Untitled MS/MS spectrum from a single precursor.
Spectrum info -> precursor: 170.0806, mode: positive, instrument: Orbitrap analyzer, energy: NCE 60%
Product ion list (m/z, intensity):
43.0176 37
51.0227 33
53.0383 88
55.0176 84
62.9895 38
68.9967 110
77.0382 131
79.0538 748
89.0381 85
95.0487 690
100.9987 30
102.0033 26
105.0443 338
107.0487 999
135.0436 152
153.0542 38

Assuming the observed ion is [M+H]+, M is 170.0806 - 1.0073 = 169.0733 Da.
Candidates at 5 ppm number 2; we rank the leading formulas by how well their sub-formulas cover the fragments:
C8H11NO3 -3.4 ppm, 82%
C6H13F2NS -2.1 ppm, 1%
Since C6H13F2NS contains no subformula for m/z 107.0487, and C8H11NO3 yields C7H7O+, the latter is preferred.
On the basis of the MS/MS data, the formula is C8H11NO3 (-3.4 ppm; 4 rings and double bonds).
Consistent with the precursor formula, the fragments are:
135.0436 C8H7O2+, loss of H5NO
107.0487 C7H7O+, loss of CH5NO2; hydroxybenzyl
95.0487 C6H7O+, loss of C2H5NO2
79.0538 C6H7+, loss of C2H5NO3
77.0382 C6H5+, loss of C2H7NO3; phenyl
Which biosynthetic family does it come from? Alkaloids; Tyrosine alkaloids; Phenylethylamines
Name: 5-Hydroxydopamine; Formula: C8H11NO3; SMILES: NCCc1cc(O)c(O)c(O)c1
